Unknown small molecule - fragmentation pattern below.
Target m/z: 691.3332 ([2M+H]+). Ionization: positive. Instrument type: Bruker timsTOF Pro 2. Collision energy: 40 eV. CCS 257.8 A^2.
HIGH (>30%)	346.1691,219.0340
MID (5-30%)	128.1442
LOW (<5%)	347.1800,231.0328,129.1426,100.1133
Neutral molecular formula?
C17H23N5OS
Total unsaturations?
9
Please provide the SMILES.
CC(C)(C)CN(CCCO)c1ccc2nnc(-c3ccsc3)n2n1
